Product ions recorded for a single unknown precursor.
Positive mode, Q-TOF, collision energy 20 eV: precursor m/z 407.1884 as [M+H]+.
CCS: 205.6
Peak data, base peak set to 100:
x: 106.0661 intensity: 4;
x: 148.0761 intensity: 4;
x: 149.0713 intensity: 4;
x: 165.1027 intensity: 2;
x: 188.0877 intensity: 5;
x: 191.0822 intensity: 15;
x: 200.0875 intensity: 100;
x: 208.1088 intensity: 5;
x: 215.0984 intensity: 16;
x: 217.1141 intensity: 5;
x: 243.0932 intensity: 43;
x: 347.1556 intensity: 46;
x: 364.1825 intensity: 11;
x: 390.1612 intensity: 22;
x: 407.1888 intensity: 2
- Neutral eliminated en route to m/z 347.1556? CH4N2O
- What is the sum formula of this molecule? C23H23FN4O2
- Connectivity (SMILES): NC(=O)NC(CC(=O)N1CC=C(c2c[nH]c3cc(F)ccc23)CC1)c1ccccc1
